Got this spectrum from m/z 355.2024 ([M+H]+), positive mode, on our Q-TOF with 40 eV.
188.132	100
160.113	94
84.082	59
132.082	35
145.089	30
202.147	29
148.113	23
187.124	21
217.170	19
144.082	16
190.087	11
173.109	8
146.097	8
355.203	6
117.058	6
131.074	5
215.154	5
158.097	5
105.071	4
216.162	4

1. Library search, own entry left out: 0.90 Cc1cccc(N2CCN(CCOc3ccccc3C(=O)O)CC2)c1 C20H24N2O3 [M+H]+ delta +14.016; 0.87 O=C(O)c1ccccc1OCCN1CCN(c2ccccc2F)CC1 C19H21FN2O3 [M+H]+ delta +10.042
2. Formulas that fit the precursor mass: C16H29F3N2OS (-0.4 ppm), C21H26N2O3 (+2.2 ppm), C12H31N6O2PS (-4.4 ppm); 44 CHNOPSFCl formulas within 10 ppm
3. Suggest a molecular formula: C21H26N2O3
4. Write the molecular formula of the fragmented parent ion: C21H27N2O3+
5. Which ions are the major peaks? 202.147 C13H18N2+; 188.132 C12H16N2+; 187.124 C12H15N2+; 160.113 C11H14N+; 148.113 C10H14N+; 145.089 C10H11N+; 132.082 C9H10N+; 84.082 C5H10N+
6. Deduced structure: Cc1cccc(N2CCN(CCOc3ccccc3C(=O)O)CC2)c1C
